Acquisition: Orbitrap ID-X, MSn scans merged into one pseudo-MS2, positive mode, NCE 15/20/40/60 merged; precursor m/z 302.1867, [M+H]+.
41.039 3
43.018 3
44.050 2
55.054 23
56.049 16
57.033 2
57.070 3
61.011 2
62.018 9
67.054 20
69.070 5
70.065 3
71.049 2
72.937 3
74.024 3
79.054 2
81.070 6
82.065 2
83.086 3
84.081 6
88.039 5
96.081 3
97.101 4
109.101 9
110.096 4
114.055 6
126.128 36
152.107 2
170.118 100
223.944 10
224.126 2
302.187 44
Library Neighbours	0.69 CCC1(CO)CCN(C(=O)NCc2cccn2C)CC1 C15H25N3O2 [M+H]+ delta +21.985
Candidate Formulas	C9H25ClFN7O (+0.4 ppm), C17H23N3O2 (+1.3 ppm), C12H26F3N3S (-1.8 ppm), C14H24FN3O3 (-2.5 ppm), C15H28NO3P (-4.2 ppm); 10 CHNOPSFCl formulas within 5 ppm
Formula	C17H23N3O2
Diagnostic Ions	84.081 = tetrahydropyridinium (piperidine type)
Groups	alcohol; benzene ring; piperidine
Smiles	CCC1(CO)CCN(c2nc(-c3ccc(C)cc3)no2)CC1
Name	{4-ethyl-1-[3-(4-methylphenyl)-1,2,4-oxadiazol-5-yl]piperidin-4-yl}methanol
